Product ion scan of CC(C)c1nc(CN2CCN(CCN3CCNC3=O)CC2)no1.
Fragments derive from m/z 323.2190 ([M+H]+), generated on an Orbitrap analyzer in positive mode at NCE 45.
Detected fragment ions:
BIG PEAKS [30-100%]: 98.0836 [C5H10N2+]	113.0707 [C5H9N2O+]	125.1071 [C7H13N2+]
MID-SIZE PEAKS [5-30%]: 70.0649 [C4H8N+]	71.0601 [C3H7N2+]	97.0758 [C5H9N2+]	211.1557 [C10H19N4O+]
SMALL PEAKS [0-5%]: 82.0649 [C5H8N+]	99.0550 [C4H7N2O+]	99.0914 [C5H11N2+]	113.1069 [C6H13N2+]
